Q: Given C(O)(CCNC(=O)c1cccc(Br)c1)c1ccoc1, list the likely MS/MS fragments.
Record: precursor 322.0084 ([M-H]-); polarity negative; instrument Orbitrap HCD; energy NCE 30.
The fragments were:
197.9553 100 C7H5BrNO-
78.9183 51 Br-
41.9980 13 CNO-
109.0289 5 C6H5O2-
322.0083 4 C14H13BrNO3-
67.0183 2 C4H3O-
44.0136 2 CH2NO-
